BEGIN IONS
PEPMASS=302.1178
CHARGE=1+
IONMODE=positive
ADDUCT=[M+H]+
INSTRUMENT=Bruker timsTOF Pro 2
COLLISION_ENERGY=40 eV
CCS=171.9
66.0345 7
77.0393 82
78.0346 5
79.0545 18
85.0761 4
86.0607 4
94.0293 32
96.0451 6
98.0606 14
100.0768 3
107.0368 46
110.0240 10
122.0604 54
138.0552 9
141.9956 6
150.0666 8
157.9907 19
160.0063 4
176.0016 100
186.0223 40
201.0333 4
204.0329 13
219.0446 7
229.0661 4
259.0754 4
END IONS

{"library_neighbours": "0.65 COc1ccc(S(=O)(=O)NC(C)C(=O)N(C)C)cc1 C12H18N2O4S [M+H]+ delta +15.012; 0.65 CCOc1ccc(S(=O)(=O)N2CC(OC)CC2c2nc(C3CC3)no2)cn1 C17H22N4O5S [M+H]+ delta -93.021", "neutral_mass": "301.1096", "candidate_formulas": "C13H15N7S (-1.5 ppm), C12H19N3O4S (+3.0 ppm), C15H16ClN5 (+3.7 ppm), C9H17F2N3O6 (+6.6 ppm); 41 CHNOPSFCl formulas within 10 ppm", "formula": "C12H19N3O4S", "fragments": "186.0223 C7H8NO3S+; 157.9907 C5H4NO3S+; 141.9956 C5H4NO2S+; 122.0604 C7H8NO+; 107.0368 C6H5NO+; 98.0606 C5H8NO+; 94.0293 C5H4NO+; 66.0345 C4H4N+", "name": "1-{4-[(6-ethoxypyridin-3-yl)sulfonyl]morpholin-2-yl}methanamine", "smiles": "CCOc1ccc(S(=O)(=O)N2CCOC(CN)C2)cn1"}
